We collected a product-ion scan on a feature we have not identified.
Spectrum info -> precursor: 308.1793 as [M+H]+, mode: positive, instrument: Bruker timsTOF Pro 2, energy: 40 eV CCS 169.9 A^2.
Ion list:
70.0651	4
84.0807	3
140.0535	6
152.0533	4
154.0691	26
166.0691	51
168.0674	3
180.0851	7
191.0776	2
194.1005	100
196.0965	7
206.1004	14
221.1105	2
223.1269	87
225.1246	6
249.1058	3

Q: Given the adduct [M+H]+, what is the neutral mass? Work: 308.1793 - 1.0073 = 307.1720 Da.
Q: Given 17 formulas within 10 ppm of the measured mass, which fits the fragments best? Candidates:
C16H25N3OS +0.6 ppm, 95%
C15H27ClFNO2 +1.9 ppm, 30%
C14H27FNO3P +2.5 ppm, 31%
C13H23F2N3O3 +4.2 ppm, 31%
C9H22FN9S +5.6 ppm, 94%
Top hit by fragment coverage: C16H25N3OS [+0.6 ppm, RDBE 6]
Assign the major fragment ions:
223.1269 C12H19N2S+, loss of C4H7NO
206.1004 C12H16NS+, loss of C4H10N2O
194.1005 C11H16NS+, loss of C5H10N2O
180.0851 C10H14NS+, loss of C6H12N2O
166.0691 C9H12NS+, loss of C7H14N2O
154.0691 C8H12NS+, loss of C8H14N2O
140.0535 C7H10NS+, loss of C9H16N2O
Which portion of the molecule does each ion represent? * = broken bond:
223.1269 *N1CCCC(c2nc3c(s2)CCCC3)C1
206.1004 *CCCC(C*)c1nc2c(s1)CCCC2
154.0691 *C(*)c1nc2c(s1)CCCC2
140.0535 *c1nc2c(s1)CCCC2
Answer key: 2-amino-1-[3-(4,5,6,7-tetrahydro-1,3-benzothiazol-2-yl)piperidin-1-yl]butan-1-one (C16H25N3OS); SMILES CCC(N)C(=O)N1CCCC(c2nc3c(s2)CCCC3)C1
A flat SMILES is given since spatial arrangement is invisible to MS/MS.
